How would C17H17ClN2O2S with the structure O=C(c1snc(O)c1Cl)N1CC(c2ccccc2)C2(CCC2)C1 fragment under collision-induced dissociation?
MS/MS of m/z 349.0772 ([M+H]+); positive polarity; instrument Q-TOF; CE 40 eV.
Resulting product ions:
91.055 [11]
117.071 [3]
128.063 [4]
129.070 [13]
143.086 [3]
161.942 [100]
190.968 [2]
